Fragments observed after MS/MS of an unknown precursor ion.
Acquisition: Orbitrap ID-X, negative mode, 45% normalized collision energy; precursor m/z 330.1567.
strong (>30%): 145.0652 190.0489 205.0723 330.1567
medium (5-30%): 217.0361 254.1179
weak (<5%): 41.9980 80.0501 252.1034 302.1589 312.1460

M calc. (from [M-H]-): 330.1567 + 1.0073 = 331.1640 Da
Filtering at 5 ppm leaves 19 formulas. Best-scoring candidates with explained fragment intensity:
C11H22ClN9O +1.2 ppm, 98%
C16H21N5O3 -1.4 ppm, 99%
C10H22N9O2P +1.7 ppm, 88%
C9H26FN7OS2 +4.7 ppm, 80%
Fragment-based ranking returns C16H21N5O3; error = -1.4 ppm, RDBE = 9.
With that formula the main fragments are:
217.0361 C9H5N4O3-, loss of C7H15N
205.0723 C9H9N4O2-, loss of C7H11NO
190.0489 C8H6N4O2-, loss of C8H14NO
80.0501 C5H6N-, loss of C11H14N4O3
41.9980 CNO-, loss of C15H20N4O2; cyanate
Identity: N-{1,3-dimethyl-2,4-dioxo-1H,2H,3H,4H-pyrido[2,3-d]pyrimidin-6-yl}-3-(pyrrolidin-3-yl)propanamide, C16H21N5O3, structure Cn1c(=O)c2cc(NC(=O)CCC3CCNC3)cnc2n(C)c1=O.
